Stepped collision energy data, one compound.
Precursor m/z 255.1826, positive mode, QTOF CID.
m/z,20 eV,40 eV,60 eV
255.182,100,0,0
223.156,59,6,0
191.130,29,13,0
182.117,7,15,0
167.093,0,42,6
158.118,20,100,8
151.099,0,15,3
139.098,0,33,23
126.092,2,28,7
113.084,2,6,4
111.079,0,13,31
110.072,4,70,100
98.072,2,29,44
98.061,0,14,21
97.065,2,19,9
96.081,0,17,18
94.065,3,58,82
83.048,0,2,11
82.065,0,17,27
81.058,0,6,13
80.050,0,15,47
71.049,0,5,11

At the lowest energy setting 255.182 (C12H23N4O2+) is the base peak; at the highest, 110.072 (C5H8N3+) is.
- Adduct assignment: [M+H]+
- Assign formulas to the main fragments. 223.156 C11H19N4O+, 191.130 C10H15N4+, 167.093 C7H11N4O+, 158.118 C8H16NO2+, 151.099 C7H11N4+, 139.098 C6H11N4+, 126.092 C7H12NO+, 111.079 C7H11O+
- Formula: C12H22N4O2
- Molecular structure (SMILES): CCc1nc(CN2CC(OC)CC2COC)n[nH]1
